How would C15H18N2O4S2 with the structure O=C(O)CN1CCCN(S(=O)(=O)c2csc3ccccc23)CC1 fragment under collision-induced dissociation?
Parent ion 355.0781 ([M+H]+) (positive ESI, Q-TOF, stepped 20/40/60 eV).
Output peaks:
82.065;8
89.039;5
111.092;10
112.100;8
116.071;10
133.011;15
149.006;14
196.973;9
221.059;4
309.074;39
311.068;4
355.079;100
CCS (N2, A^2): 177.7
